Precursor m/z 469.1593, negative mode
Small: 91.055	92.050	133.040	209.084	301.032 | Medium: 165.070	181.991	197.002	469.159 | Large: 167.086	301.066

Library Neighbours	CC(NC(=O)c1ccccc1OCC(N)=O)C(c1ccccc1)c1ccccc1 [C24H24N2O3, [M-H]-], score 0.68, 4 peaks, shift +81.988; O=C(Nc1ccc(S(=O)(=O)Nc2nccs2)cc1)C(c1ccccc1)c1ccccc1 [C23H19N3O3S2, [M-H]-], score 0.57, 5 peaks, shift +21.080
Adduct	[M-H]-
Neutral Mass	470.1664
Formula	C28H26N2O3S
Fragments	197.002 C7H5N2O3S-, 181.991 C7H4NO3S-, 91.055 C7H7-
Smiles	O=C(Nc1ccc(S(=O)(=O)NCCc2ccccc2)cc1)C(c1ccccc1)c1ccccc1
Instrument	Orbitrap ID-X
Collision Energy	stepped or merged NCE 20/30/60
